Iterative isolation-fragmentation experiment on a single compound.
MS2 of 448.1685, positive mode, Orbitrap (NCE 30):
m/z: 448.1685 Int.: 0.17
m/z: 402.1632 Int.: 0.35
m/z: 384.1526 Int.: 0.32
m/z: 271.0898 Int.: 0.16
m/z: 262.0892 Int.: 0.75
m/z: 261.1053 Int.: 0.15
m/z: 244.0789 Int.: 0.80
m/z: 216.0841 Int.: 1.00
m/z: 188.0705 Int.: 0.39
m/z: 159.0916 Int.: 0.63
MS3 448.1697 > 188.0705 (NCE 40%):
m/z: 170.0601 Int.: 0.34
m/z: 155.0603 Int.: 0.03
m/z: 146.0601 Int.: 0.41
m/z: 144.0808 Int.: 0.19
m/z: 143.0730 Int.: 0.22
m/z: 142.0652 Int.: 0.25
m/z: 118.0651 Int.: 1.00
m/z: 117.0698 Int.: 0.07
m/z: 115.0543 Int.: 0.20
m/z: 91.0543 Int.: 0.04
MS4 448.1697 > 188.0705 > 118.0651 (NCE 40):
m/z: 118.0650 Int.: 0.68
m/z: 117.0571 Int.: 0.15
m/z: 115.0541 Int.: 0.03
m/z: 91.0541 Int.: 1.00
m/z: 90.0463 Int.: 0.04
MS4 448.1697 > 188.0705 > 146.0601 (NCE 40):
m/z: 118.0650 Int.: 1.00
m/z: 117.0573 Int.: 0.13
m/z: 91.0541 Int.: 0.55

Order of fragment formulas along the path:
C25H26N3O3S+ -(C14H16N2OS)-> C11H10NO2+ -(C3H2O2)-> C8H8N+
C25H26N3O3S+ -(C14H16N2OS)-> C11H10NO2+ -(C2H2O)-> C9H8NO+
Adduct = [M+H]+
Formula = C25H25N3O3S
Class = Carboxylic acids and derivatives
Smiles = CC(C)c1ccc(-c2nc(CC(=O)NC(Cc3c[nH]c4ccccc34)C(=O)O)cs2)cc1
